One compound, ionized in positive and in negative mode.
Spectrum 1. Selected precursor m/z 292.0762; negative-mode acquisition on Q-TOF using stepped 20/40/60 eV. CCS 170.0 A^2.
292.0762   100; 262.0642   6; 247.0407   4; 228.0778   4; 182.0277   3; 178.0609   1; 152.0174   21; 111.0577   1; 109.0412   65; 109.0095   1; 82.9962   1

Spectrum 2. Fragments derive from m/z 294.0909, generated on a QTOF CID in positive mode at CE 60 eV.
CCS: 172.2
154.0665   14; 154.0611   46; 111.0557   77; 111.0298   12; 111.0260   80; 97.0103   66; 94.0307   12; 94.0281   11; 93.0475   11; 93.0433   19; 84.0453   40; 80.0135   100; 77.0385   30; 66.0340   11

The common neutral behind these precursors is 293.0835 from 292.0762 as [M-H]-, 293.0836 from 294.0909 as [M+H]+.
- Elemental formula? C13H15N3O3S
- Write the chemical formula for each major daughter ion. from the [M+H]+ precursor, 154.0611 C6H8N3O2+, 111.0557 C5H7N2O+, 111.0260 C6H7S+, 97.0103 C5H5S+, 80.0135 C4H2NO+
- Structure, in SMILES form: C(=O)(NC(CCO)c1cccs1)c1ccc(=O)n(C)n1
